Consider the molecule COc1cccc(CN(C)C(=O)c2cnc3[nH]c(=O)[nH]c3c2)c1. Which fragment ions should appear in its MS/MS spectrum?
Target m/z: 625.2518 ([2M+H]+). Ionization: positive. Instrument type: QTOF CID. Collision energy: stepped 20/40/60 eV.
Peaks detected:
| 121.0651 | 42 | [C8H9O+],
| 162.0294 | 4 | [C7H4N3O2+],
| 313.1297 | 100 | [C16H17N4O3+]
CCS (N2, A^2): 238.1
